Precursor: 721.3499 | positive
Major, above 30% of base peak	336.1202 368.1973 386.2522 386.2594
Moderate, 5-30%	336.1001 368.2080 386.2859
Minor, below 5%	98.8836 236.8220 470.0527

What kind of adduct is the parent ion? [2M+Na]+
Elemental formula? C21H23N3O2
Please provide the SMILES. O=C1Cc2cc(CNC(=O)NC3CCCCc4ccccc43)ccc2N1
MS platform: Bruker timsTOF Pro 2
CE: 20 eV
Collision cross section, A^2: 261.9
